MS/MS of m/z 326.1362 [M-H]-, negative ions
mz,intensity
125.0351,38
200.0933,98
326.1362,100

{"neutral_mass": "327.1444", "formula": "C15H17N7O2", "precursor_ion": "C15H16N7O2-", "fragments": "200.0933 C10H10N5-; 125.0351 C5H5N2O2-", "smiles": "c1nc(OC2CCN(c3ncnc4nc[nH]c34)CC2)ncc1OC", "name": "6-{4-[(5-methoxypyrimidin-2-yl)oxy]piperidin-1-yl}-9H-purine", "instrument": "Orbitrap ID-X", "collision_energy": "NCE 20%"}
